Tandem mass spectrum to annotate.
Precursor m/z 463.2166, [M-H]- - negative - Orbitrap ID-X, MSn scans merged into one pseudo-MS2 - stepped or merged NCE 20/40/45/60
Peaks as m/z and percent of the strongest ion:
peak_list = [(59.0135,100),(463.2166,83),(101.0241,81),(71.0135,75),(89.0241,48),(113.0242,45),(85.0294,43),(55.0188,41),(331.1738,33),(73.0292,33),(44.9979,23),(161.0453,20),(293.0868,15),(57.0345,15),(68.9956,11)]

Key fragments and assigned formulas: 113.0242 C5H5O3-; 101.0241 C4H5O3-; 89.0241 C3H5O3-; 71.0135 C3H3O2-; 59.0135 C2H3O2-
Any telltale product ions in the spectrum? 113.0242 = hexuronic-acid or hexose ring fragment; 59.0135 = acetate or sugar cross-ring ion
Which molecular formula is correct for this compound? C21H36O11
Total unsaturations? 4
Functional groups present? alcohol, glycoside
What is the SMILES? C1CC2(C)CC(OC3OC(COC4OCC(O)(CO)C4O)C(O)C(O)C3O)C1C(C)(C)O2
